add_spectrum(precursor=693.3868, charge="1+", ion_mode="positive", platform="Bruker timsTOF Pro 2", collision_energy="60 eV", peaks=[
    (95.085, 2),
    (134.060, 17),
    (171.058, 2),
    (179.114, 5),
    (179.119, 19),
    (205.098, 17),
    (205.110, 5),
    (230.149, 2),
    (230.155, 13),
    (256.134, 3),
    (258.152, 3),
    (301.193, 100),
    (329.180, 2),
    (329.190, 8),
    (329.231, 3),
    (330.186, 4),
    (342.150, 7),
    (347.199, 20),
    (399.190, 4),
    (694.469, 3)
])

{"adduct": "[2M+H]+", "formula": "C19H26N2O4", "groups": "carboxylic acid; amide; benzene ring", "smiles": "c1cc(NC(=O)CC2(C(=O)O)CCCCC2)c(C)cc1C(=O)NCC"}
